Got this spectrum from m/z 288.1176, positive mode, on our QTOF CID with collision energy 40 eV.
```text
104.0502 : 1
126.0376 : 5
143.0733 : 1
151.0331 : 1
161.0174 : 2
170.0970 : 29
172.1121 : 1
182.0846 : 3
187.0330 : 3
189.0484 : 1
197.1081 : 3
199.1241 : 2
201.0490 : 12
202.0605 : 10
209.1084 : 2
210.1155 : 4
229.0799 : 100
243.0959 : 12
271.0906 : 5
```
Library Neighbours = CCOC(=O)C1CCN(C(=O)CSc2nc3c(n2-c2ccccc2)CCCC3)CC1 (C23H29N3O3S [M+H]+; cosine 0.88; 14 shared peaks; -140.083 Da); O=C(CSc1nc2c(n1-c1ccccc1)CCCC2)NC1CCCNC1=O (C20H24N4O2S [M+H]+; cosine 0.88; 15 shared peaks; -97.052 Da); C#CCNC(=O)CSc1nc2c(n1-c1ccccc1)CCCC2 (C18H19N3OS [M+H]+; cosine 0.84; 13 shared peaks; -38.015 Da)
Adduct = [M+H]+
Neutral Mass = 287.1092
Formula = C15H17N3OS
Fragments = 271.0906 C15H15N2OS+, 243.0959 C14H15N2S+, 229.0799 C13H13N2S+, 201.0490 C11H9N2S+, 182.0846 C12H10N2+
Smiles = NC(=O)CSc1nc2c(n1-c1ccccc1)CCCC2
